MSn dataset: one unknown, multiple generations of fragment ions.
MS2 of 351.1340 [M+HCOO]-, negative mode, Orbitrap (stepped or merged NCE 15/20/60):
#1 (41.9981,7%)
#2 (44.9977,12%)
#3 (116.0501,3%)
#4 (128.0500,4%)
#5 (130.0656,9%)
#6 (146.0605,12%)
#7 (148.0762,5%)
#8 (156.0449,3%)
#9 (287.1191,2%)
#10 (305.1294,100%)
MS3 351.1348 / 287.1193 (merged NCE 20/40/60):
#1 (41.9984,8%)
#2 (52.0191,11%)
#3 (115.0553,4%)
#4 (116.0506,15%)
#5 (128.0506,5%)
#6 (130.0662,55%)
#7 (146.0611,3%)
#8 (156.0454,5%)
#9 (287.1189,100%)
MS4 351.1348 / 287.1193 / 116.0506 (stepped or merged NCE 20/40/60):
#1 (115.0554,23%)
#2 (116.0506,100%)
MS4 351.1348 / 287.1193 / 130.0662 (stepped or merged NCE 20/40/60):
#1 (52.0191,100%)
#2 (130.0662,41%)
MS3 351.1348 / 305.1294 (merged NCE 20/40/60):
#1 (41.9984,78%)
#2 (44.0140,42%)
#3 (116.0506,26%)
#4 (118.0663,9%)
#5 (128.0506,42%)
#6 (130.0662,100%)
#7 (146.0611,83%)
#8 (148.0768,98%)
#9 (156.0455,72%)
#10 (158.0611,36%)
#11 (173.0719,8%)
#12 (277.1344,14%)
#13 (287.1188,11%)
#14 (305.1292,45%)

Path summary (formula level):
C20H19N2O4-, minus CH4O3 gives C19H15N2O-, minus C11H9NO gives C8H6N-
C20H19N2O4-, minus CH4O3 gives C19H15N2O-, minus C10H7NO gives C9H8N-
C20H19N2O4-, minus CH2O2 gives C19H17N2O2-
{"formula": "C19H18N2O2", "smiles": "O=C(Cc1c[nH]c2ccccc12)NC1c2ccccc2CC1O", "name": "N-[(1R,2S)-2-hydroxy-2,3-dihydro-1H-inden-1-yl]-2-(1H-indol-3-yl)acetamide"}
